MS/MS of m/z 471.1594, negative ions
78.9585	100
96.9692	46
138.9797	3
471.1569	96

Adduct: [M-H]-
Neutral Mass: 472.1662
Candidate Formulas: C20H30ClF4N2O2P (-0.6 ppm), C22H30FO8P (+0.9 ppm), C15H28ClF2N8O3P (-2.5 ppm), C19H22FN10O2P (+3.8 ppm); 155 CHNOPSFCl formulas within 5 ppm
Formula: C22H30FO8P
Precursor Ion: C22H29FO8P-
Diagnostic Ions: 96.9692 = dihydrogen phosphate, 78.9585 = metaphosphate
Class: Steroids and steroid derivatives / Pregnane steroids
Groups: ketone; alcohol; phosphate; steroid-type tetracycle
Smiles: C12CC(C)C(O)(C(=O)COP(=O)(O)O)C1(C)CC(O)C1(F)C2CCC2=CC(=O)C=CC21C
Name: dexamethasone phosphate
Instrument: Orbitrap ID-X
Collision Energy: merged NCE 20/45/60
